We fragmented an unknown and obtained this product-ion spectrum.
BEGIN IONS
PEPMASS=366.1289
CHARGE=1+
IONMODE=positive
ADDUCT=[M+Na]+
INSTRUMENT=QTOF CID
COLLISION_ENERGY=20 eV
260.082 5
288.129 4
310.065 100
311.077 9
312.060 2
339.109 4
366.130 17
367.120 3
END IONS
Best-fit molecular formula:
C15H25N3O2S2
Functional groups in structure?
urea; thiazole
Predicted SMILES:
C(CS(=O)C(C)(C)C)NC(=O)NC(C)c1csc(C2CC2)n1
